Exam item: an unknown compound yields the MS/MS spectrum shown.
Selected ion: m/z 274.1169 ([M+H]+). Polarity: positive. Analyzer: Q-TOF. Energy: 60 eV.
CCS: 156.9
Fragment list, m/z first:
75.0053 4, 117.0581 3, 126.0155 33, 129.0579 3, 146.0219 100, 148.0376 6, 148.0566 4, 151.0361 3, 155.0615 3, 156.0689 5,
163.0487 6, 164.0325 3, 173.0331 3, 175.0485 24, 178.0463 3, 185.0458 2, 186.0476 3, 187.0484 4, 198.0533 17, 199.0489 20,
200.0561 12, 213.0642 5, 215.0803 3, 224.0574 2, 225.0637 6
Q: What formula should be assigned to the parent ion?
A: C12H15F3N3O+
Q: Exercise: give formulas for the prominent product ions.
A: 225.0637 C11H8F3N2+; 200.0561 C9H7F3N2+; 199.0489 C9H6F3N2+; 198.0533 C10H7F3N+; 175.0485 C7H6F3N2+; 148.0376 C6H5F3N+; 146.0219 C6H3F3N+; 126.0155 C6H2F2N+
Q: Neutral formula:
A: C12H14F3N3O
Q: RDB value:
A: 6
Q: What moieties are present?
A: amide, aniline nitrogen, pyridine, pyrrolidine, trifluoromethyl
Q: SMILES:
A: CNC(=O)C1CCN(c2cc(C(F)(F)F)ccn2)C1
Q: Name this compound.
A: N-methyl-1-[4-(trifluoromethyl)pyridin-2-yl]pyrrolidine-3-carboxamide
